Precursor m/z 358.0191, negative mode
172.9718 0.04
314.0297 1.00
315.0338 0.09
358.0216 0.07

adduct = [M-H]-
formula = C16H14BrN3O2
fragments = 314.0297 C15H13BrN3-, 172.9718 C5H6BrN2-
neutral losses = CO2 (carbon dioxide) to 314.0297
rdbe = 11
smiles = n1(Cc2cc(C(=O)O)c3ccccc3n2)nc(C)c(Br)c1C
instrument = Bruker timsTOF Pro 2
collision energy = 20 eV
ccs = 181.0
